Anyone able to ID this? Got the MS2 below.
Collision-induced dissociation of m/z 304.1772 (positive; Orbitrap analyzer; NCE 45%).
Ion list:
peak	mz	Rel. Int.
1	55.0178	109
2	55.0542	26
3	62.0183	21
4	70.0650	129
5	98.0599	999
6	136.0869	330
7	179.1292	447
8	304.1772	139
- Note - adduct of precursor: [M+H]+
- Formula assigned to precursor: C15H22N5O2+
- Empirical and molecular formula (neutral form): C15H21N5O2
- What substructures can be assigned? amide; lactam; piperazine; pyrimidine
- Compound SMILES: Cc1nccc(N2CCN(C(=O)C3CCCC(=O)N3)CC2)n1
